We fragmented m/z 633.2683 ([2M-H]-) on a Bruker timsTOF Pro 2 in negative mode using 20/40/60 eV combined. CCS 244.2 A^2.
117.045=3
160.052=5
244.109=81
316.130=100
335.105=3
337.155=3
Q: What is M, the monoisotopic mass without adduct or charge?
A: 317.1376
Q: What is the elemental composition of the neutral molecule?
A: C16H19N3O4
Q: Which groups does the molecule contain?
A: carboxylic acid, amide, benzene ring, pyrazole
Q: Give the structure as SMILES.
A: O=C(O)CCN(CC1CCCO1)C(=O)c1ccc2[nH]ncc2c1
Q: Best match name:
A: 3-[1-(1H-indazol-5-yl)-N-[(oxolan-2-yl)methyl]formamido]propanoic acid
